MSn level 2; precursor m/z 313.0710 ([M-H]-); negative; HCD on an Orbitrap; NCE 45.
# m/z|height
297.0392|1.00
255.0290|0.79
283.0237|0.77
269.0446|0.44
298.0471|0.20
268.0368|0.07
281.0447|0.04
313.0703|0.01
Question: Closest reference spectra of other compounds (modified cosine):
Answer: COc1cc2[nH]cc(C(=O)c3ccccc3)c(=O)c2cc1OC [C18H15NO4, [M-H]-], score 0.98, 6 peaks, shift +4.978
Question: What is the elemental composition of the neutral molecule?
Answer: C17H14O6
Question: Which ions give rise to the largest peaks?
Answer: 298.0471 C16H10O6-, 297.0392 C16H9O6-, 283.0237 C15H7O6-, 281.0447 C16H9O5-, 269.0446 C15H9O5-, 268.0368 C15H8O5-, 255.0290 C14H7O5-
Question: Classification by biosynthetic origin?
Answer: Shikimates and Phenylpropanoids; Flavonoids
Question: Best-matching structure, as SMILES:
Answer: COc1ccc(-c2cc(=O)c3c(O)cc(O)cc3o2)cc1OC
Question: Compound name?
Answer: 4'-METHYLCHRYSOERIOL
Question: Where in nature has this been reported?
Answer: Artemisia ludoviciana, Artemisia frigida
